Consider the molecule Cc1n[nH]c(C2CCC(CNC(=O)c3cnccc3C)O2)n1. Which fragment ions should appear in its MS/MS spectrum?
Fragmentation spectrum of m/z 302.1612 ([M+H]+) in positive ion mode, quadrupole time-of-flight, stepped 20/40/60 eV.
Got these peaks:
data <- data.frame(mz = c(92.050, 112.051, 120.045, 122.072, 136.088, 148.088, 165.114, 166.098, 183.125, 284.151, 302.161),
  i = c(28, 3, 50, 2, 2, 16, 2, 17, 3, 18, 100))
CCS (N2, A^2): 172.5
